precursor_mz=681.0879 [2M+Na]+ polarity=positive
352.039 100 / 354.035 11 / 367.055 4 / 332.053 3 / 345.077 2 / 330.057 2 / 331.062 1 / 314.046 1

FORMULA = C14H16ClNO4S
INSTRUMENT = Bruker timsTOF Pro 2
COLLISION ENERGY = stepped 20/40/60 eV
CCS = 241.6
